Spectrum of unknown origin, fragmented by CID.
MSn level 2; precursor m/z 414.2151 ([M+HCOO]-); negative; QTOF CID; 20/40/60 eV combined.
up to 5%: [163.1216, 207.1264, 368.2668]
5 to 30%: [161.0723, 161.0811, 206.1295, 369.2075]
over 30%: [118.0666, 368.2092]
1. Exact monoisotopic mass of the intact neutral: 369.2165
2. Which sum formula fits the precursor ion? C21H28N5O4-
3. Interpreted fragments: 368.2092 C20H26N5O2-, 161.0723 C9H9N2O-, 118.0666 C8H8N-
4. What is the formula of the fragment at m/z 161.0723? C9H9N2O-
5. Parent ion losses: CH2O2 (formic acid from the adduct) to 368.2092
6. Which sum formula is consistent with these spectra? C20H27N5O2
7. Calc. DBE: 10
8. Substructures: amide, urea, benzene ring, pyrazole
9. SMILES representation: n1c(C2CC2)cc(C(=O)NC(C)c2ccc(NC(N)=O)cc2)n1C(C)(C)C
